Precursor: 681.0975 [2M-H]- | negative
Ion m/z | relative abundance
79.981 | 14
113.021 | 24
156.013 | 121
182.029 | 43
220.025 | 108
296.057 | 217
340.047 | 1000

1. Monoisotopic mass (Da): 341.0533
2. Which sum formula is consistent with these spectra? C15H13F2NO4S
3. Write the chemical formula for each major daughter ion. 156.013 C6H6NO2S-
4. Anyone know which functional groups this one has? carboxylic acid; sulfonamide; benzene ring; aryl fluoride
5. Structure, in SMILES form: CC(NS(=O)(=O)c1cccc(C(=O)O)c1)c1cc(F)ccc1F
6. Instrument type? Bruker timsTOF Pro 2
7. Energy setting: 20/40/60 eV combined
8. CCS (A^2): 234.3
